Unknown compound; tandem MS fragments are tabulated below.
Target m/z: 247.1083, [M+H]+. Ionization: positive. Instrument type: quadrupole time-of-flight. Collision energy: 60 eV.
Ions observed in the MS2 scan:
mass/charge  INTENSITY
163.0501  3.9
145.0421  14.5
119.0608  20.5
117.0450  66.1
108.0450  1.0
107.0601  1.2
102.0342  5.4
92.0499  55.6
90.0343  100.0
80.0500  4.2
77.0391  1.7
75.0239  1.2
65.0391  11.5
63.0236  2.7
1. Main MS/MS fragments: 145.0421 C8H5N2O+, 119.0608 C7H7N2+, 117.0450 C7H5N2+, 102.0342 C7H4N+, 65.0391 C5H5+
2. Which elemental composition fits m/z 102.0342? C7H4N+
3. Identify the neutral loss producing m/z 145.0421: C5H10O2
4. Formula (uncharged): C13H14N2O3
5. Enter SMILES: O=C(OCC1CCOC1)c1cccc2[nH]ncc12
6. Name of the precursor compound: (oxolan-3-yl)methyl 1H-indazole-4-carboxylate
